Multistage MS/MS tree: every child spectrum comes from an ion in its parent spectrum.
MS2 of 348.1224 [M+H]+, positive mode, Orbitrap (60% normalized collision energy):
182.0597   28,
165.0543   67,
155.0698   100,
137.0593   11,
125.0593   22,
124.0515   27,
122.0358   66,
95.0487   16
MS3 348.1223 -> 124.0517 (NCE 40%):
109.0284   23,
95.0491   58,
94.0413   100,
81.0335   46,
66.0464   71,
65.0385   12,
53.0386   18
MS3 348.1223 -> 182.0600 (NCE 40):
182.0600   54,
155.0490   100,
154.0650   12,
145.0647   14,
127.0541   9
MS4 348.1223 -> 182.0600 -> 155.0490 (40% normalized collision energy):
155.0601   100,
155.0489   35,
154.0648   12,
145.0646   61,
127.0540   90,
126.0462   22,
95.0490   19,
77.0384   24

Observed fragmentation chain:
C21H18NO4+ -(C14H10NO2)-> C7H8O2+
C21H18NO4+ -(C9H10O3)-> C12H8NO+ -(CHN)-> C11H7O+
Formula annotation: C21H17NO4. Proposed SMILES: COc1cc(OC)cc(C(=O)Nc2ccc3c(c2)oc2ccccc23)c1. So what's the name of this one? N-dibenzofuran-3-yl-3,5-dimethoxybenzamide.
